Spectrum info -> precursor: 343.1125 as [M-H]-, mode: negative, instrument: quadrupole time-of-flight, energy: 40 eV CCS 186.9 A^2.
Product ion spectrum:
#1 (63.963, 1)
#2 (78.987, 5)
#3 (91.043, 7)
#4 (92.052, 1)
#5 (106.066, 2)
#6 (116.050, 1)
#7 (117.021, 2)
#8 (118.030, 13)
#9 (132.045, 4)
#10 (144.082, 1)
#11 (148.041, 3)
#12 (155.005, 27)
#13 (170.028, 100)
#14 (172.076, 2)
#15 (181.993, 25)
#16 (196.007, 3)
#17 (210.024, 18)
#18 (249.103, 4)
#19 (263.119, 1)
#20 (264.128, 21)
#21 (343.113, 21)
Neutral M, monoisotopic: 344.1195. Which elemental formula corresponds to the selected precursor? C18H19N2O3S-. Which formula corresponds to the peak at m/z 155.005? C6H5NO2S-. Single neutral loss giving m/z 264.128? CH3O2S. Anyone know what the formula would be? C18H20N2O3S. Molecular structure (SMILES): CC1Cc2ccccc2N1CC(=O)Nc1cccc(S(C)(=O)=O)c1.
